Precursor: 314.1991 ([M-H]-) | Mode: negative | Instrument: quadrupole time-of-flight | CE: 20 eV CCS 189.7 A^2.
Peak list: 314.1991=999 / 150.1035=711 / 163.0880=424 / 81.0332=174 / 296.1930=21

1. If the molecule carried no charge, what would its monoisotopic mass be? 315.2059
2. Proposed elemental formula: C17H25N5O
3. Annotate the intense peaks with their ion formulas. 163.0880 C9H11N2O-; 150.1035 C8H12N3-; 81.0332 C5H5O-
4. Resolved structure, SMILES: N(CC1CCC(C#N)CC1)C(=O)Nc1cnn(C(C)C2CC2)c1
5. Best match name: 1-[(4-cyanocyclohexyl)methyl]-3-[1-(1-cyclopropylethyl)-1H-pyrazol-4-yl]urea
